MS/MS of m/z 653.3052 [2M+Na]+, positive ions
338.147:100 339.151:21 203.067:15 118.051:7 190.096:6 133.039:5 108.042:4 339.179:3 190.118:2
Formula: C17H21N3O3
Identify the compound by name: N-[(2S,3S)-2-(1-methyl-1H-imidazol-2-yl)oxolan-3-yl]-2-(4-methylphenoxy)acetamide
Propose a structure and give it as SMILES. Cc1ccc(OCC(=O)NC2CCOC2c2nccn2C)cc1
Instrument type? Bruker timsTOF Pro 2
Which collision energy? 60 eV
Collision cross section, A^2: 258.3
